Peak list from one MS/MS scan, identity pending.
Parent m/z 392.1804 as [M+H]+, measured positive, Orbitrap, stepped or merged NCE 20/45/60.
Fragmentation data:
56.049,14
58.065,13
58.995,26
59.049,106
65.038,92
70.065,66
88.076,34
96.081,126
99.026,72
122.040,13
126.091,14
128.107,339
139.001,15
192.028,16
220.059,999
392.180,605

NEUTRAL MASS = 391.1730
FRAGMENTS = 220.059 C12H11FNS+; 128.107 C7H14NO+; 96.081 C6H10N+; 65.038 C5H5+; 59.049 C3H7O+
DIAGNOSTIC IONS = 70.065 = pyrrolinium (proline/pyrrolidine immonium)
FORMULA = C20H26FN3O2S
RDBE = 9
SMILES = C1(NC(=O)C(C)(C)c2csc(-c3ccccc3F)n2)CCN(CCOC)C1
